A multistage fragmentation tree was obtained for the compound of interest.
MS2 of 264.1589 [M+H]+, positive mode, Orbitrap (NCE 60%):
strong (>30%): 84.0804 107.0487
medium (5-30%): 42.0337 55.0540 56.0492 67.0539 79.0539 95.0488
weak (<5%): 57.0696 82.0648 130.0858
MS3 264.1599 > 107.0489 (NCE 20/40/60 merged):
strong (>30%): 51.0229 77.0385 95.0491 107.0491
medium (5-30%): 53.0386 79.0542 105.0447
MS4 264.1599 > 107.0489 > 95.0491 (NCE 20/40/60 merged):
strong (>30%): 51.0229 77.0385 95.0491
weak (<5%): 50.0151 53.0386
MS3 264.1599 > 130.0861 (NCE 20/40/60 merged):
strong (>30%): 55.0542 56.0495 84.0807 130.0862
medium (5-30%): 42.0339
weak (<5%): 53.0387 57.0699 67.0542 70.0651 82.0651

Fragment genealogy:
C15H22NO3+ -(C8H15NO2)-> C7H7O+ -(C)-> C6H7O+
C15H22NO3+ -(C9H10O)-> C6H12NO2+
formula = C15H21NO3
smiles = CCOC(=O)CN1Cc2ccccc2OC(C)(C)C1
name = ethyl 2-(2,2-dimethyl-2,3,4,5-tetrahydro-1,4-benzoxazepin-4-yl)acetate
